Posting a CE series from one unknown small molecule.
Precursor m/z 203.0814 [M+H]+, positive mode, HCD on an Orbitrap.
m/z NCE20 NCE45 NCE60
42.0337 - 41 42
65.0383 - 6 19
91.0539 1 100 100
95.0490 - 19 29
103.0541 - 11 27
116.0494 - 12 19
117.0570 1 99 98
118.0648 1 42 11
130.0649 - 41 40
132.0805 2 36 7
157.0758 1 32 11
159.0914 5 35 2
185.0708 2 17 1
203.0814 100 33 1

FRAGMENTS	185.0708 C11H9N2O+, 159.0914 C10H11N2+, 157.0758 C10H9N2+, 95.0490 C6H7O+
FORMULA	C11H10N2O2
NAME	3-(1-methyl-1H-pyrazol-4-yl)benzoic acid
SMILES	Cn1cc(-c2cccc(C(=O)O)c2)cn1
